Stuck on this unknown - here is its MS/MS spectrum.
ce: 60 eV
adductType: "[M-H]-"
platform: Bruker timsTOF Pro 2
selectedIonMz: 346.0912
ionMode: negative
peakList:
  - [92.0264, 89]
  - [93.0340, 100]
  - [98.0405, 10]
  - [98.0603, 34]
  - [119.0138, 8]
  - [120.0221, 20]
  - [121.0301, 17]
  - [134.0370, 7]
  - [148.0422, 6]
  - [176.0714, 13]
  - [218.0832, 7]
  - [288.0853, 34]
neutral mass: 347.0981
precursor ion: C15H15F3NO5-
fragments: 288.0853 C13H13F3NO3-, 93.0340 C6H5O-, 92.0264 C6H4O-
formula: C15H16F3NO5
rdbe: 7
groups: carboxylic acid, amide, benzene ring, morpholine, trifluoromethyl
name: 2-{4-[2-methyl-2-(trifluoromethyl)morpholine-4-carbonyl]phenoxy}acetic acid
smiles: CC1(C(F)(F)F)CN(C(=O)c2ccc(OCC(=O)O)cc2)CCO1
